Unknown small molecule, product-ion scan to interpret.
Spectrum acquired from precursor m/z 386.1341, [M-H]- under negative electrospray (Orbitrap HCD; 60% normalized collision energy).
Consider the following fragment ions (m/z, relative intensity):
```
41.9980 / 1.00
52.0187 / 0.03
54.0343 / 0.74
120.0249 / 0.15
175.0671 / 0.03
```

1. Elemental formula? C20H22FN3O2S
2. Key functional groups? amide; alcohol; benzene ring; thiophene; pyrazole; aryl fluoride
3. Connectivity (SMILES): c1ccsc1C(CCO)CCNC(=O)c1cc(-c2ccc(F)cc2)nn1C
